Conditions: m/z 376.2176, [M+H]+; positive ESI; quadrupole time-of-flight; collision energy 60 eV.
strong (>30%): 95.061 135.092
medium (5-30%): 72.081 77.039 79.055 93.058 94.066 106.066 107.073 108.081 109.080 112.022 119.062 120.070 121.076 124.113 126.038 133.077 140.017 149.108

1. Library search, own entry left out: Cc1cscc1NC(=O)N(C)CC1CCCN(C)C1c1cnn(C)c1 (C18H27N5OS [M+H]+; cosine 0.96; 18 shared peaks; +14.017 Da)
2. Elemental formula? C19H29N5OS
3. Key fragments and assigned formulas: 135.092 C8H11N2+; 95.061 C5H7N2+; 94.066 C6H8N+
4. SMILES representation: CCN1CCCC(CN(C)C(=O)Nc2cscc2C)C1c1cnn(C)c1
